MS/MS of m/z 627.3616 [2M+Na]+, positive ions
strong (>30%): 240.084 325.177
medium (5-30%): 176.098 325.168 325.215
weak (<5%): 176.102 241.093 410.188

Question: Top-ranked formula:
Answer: C15H22N6O
Question: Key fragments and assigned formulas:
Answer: 240.084 C10H11N5NaO+
Question: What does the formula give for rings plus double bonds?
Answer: 8
Question: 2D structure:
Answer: Cn1ccnc1C(NC(=O)N1CCCCC1)c1nccn1C
Question: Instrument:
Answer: Bruker timsTOF Pro 2
Question: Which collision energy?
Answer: 40 eV
Question: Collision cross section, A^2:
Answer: 247.6
